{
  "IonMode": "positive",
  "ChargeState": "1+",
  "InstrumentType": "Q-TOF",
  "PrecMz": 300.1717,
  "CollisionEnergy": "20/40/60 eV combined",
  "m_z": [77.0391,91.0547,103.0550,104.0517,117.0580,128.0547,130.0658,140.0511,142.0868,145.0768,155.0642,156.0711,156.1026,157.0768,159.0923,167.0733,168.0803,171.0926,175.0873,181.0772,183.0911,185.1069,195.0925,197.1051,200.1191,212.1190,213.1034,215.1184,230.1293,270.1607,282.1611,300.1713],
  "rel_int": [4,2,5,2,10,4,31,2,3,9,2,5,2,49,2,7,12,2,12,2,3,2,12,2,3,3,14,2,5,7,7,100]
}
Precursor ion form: [M+H]+. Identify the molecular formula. C17H21N3O2. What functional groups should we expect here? secondary amine; benzene ring; pyrazole. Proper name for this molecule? (2S,3S)-N-(oxolan-3-yl)-2-(1-phenyl-1H-pyrazol-5-yl)oxolan-3-amine. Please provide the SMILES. c1cccc(-n2nccc2C2OCCC2NC2CCOC2)c1.
